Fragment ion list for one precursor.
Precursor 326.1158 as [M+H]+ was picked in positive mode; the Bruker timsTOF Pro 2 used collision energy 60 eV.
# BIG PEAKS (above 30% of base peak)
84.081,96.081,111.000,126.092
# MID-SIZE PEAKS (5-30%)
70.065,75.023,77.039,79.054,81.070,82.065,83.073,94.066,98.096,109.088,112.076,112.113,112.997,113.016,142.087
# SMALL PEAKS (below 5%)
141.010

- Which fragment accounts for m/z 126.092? C7H12NO+
- Diagnostic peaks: 84.081 = tetrahydropyridinium (piperidine type), 77.039 = phenyl
- Which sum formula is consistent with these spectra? C16H20ClNO4
- What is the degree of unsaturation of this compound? 7
- What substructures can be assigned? carboxylic acid, amide, benzene ring, piperidine, aryl chloride
- Assigned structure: O=C(O)CCC1CCCN(C(=O)COc2ccccc2Cl)C1
